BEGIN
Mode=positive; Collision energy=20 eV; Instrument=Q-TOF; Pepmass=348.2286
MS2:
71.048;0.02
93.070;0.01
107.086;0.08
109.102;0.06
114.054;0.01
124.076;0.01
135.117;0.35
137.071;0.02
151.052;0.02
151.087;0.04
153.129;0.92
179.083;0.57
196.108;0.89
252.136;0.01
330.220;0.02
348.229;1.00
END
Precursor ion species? [M+H]+. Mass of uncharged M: 347.2209. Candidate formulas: C19H29N3O3 (+1.2 ppm), C13H30N7O2P (+4.2 ppm), C14H27F2N7O (-9.2 ppm); 19 CHNOPSFCl formulas within 10 ppm. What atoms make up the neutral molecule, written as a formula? C19H29N3O3. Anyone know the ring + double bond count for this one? 7. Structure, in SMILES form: O=C(CCCc1nc(C2CC2)no1)NC1CCOC2(CCCCC2)C1.
